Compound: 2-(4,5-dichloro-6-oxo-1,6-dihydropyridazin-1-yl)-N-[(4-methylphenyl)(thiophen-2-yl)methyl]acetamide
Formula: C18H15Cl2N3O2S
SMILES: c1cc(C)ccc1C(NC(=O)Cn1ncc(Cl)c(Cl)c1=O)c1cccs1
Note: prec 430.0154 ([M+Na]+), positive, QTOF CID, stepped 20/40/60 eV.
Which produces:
142.076 = 3%; 143.086 = 7%; 154.079 = 4%; 171.028 = 6% (C11H7S+); 172.034 = 23% (C11H8S+); 187.058 = 100% (C12H11S+); 430.016 = 84% (C18H15Cl2N3NaO2S+)
CCS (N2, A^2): 191.6
